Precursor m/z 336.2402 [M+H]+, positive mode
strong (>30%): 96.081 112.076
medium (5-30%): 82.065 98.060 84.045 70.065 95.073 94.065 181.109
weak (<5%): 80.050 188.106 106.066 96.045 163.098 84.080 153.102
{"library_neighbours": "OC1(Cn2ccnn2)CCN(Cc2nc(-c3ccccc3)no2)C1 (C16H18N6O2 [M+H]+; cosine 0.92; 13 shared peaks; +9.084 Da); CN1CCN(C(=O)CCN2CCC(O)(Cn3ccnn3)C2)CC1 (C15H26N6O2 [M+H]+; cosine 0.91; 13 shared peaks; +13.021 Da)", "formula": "C17H29N5O2", "precursor_ion": "C17H30N5O2+", "fragments": "112.076 C6H10NO+, 98.060 C5H8NO+, 96.081 C6H10N+, 84.045 C4H6NO+, 82.065 C5H8N+", "diagnostic_ions": "70.065 = pyrrolinium (proline/pyrrolidine immonium)", "smiles": "O=C(CCN1CCC(O)(Cn2ccnn2)C1)NCC1CCCCC1", "name": "N-(cyclohexylmethyl)-3-{3-hydroxy-3-[(1H-1,2,3-triazol-1-yl)methyl]pyrrolidin-1-yl}propanamide", "instrument": "Bruker timsTOF Pro 2", "collision_energy": "60 eV", "ccs": "190.8"}
